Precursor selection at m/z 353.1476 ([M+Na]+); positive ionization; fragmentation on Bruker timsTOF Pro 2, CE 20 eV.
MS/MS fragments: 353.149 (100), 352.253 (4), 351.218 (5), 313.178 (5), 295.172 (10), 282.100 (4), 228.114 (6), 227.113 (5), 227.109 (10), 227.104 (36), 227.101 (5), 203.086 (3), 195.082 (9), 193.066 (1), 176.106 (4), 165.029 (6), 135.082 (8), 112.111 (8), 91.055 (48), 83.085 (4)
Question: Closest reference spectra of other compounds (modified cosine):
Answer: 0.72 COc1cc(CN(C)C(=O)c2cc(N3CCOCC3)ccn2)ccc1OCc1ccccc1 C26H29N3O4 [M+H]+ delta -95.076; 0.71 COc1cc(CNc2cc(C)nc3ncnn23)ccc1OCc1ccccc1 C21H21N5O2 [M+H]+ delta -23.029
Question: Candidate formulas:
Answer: C10H24ClFN6O3 (+0.4 ppm), C18H22N2O4 (+1.3 ppm), C12H24F2N2O6 (-5.6 ppm), C18H22F4O (-7.0 ppm), C17H25F2O2P (+7.1 ppm); 47 CHNOPSFCl formulas within 10 ppm
Question: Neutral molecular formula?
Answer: C18H22N2O4
Question: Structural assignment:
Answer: CCOC1CC(OC(=O)c2cnc3onc(CC)c3c2)C12CCC2
Question: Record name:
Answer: 3-ethoxyspiro[3.3]heptan-1-yl 3-ethyl-[1,2]oxazolo[5,4-b]pyridine-5-carboxylate
